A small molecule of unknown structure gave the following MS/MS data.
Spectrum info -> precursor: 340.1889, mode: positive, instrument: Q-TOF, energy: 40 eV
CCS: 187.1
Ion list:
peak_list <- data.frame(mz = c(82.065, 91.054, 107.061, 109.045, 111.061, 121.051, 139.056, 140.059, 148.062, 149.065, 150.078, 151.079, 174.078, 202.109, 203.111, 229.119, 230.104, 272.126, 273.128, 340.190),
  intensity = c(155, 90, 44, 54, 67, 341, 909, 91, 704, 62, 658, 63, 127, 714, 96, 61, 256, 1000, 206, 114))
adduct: [M+H]+
formula: C17H21N7O
groups: aniline nitrogen; piperidine
smiles: c1cc2nncn2nc1N1CCC(c2nc(C3CCCC3)no2)CC1
